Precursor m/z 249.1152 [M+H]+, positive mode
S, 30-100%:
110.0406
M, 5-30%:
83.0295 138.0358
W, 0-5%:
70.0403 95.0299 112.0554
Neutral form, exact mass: 248.1073
Formula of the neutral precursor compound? C12H13FN4O
MS2 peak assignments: 138.0358 C7H5FNO+, 110.0406 C6H5FN+, 70.0403 C2H4N3+
Any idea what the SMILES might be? CC(CC(=O)Nc1ccc(F)cc1)n1cncn1
MS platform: Bruker timsTOF Pro 2
Collision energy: 40 eV
CCS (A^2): 160.2
